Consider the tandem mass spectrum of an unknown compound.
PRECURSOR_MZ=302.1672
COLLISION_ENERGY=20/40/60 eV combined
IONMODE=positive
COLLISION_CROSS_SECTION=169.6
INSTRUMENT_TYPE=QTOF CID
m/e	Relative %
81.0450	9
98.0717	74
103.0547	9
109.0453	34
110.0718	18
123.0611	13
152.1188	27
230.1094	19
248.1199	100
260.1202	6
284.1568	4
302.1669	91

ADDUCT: [M+H]+
NEUTRAL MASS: 301.1590
PRECURSOR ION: C17H21FN3O+
FRAGMENTS: 248.1199 C13H15FN3O+, 230.1094 C13H13FN3+, 123.0611 C8H8F+, 110.0718 C5H8N3+, 109.0453 C7H6F+, 103.0547 C8H7+, 98.0717 C4H8N3+, 81.0450 C4H5N2+
DIAGNOSTIC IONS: 109.0453 = fluorobenzyl
FORMULA: C17H20FN3O
RDBE: 9
GROUPS: amide; benzene ring; pyrazole; aryl fluoride
SMILES: Cc1cnn(CC2CC2)c1NC(=O)CCc1ccc(F)cc1
